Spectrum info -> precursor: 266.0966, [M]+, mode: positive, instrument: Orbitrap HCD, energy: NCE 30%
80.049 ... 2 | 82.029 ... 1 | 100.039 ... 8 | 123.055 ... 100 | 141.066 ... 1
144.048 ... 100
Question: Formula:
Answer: C12H16N3O2S+
Question: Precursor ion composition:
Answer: C12H16N3O2S+
Question: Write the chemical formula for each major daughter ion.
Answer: 144.048 C6H10NOS+; 123.055 C6H7N2O+
Question: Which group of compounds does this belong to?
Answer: Organoheterocyclic compounds > Diazines > Pyrimidines and pyrimidine derivatives
Question: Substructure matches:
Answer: alcohol, thiazole, pyrimidine
Question: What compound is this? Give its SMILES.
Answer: Cc1ncc(C[n+]2csc(CCO)c2C)c(=O)[nH]1
Question: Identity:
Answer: Oxythiamine
